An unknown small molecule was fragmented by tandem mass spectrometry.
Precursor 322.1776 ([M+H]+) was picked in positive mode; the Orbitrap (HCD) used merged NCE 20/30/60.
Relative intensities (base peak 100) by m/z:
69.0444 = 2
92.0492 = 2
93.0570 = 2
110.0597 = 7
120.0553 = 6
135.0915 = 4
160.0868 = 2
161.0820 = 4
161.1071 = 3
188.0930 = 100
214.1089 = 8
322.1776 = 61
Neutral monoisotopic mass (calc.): 321.1702. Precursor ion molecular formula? C17H20N7+. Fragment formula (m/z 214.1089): C11H12N5+. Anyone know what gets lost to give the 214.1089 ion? C6H8N2. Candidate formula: C17H19N7. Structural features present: tertiary amine, aniline nitrogen, pyridine, piperazine, pyrazole. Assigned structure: c1ccc(CN2CCN(c3ccc(-n4cccn4)nn3)CC2)nc1. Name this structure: 3-(1H-pyrazol-1-yl)-6-{4-[(pyridin-2-yl)methyl]piperazin-1-yl}pyridazine.
